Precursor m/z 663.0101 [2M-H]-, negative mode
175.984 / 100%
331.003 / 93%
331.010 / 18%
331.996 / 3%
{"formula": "C12H10F2N2O3S2", "precursor_ion": "C24H19F4N4O6S4-", "instrument": "Bruker timsTOF Pro 2", "collision_energy": "40 eV", "ccs": "229.9"}
